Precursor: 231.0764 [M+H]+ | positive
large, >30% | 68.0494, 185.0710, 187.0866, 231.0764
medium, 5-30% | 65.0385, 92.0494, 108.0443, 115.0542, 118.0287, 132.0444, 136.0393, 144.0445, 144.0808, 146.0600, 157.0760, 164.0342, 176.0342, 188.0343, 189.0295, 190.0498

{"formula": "C12H10N2O3", "fragments": "189.0295 C9H5N2O3+; 188.0343 C10H6NO3+; 187.0866 C11H11N2O+; 185.0710 C11H9N2O+; 157.0760 C10H9N2+", "rdbe": "9", "groups": "carboxylic acid; benzene ring; pyrimidine", "smiles": "C1CCc2nc3cc(C(=O)O)ccc3c(=O)n21", "instrument": "Orbitrap ID-X", "collision_energy": "NCE 60%"}
